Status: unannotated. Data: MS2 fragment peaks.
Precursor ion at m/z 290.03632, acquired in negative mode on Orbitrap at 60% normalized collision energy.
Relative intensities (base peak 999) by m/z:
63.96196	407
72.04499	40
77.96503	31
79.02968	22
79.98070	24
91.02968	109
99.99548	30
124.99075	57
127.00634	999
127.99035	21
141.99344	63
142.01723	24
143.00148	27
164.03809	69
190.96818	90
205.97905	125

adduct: [M-H]-
neutral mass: 291.0444
precursor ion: C10H13ClN3O3S-
fragments: 205.97905 C5H5ClN3O2S-, 190.96818 C5H4ClN2O2S-, 164.03809 C5H10NO3S-, 127.00634 C5H4ClN2-, 124.99075 C5H2ClN2-, 91.02968 C5H3N2-, 72.04499 C3H6NO-, 63.96196 O2S-
formula: C10H14ClN3O3S
rdbe: 5
groups: aniline nitrogen; sulfonamide; pyridine; aryl chloride
smiles: CC1(NS(=O)(=O)c2cc(Cl)cnc2N)CCOC1
